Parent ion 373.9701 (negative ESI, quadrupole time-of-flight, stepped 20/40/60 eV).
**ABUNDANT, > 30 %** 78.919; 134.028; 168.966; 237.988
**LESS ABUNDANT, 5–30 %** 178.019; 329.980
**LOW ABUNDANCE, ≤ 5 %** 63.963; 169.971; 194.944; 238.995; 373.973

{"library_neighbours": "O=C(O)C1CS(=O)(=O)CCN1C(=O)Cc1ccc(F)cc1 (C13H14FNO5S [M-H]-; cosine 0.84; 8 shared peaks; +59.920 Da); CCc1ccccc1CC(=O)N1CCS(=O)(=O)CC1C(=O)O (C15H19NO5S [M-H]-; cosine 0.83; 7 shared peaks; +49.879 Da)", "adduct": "[M-H]-", "formula": "C13H14BrNO5S", "diagnostic_ions": "78.919 = bromide", "smiles": "O=C(O)C1CS(=O)(=O)CCN1C(=O)Cc1ccc(Br)cc1"}
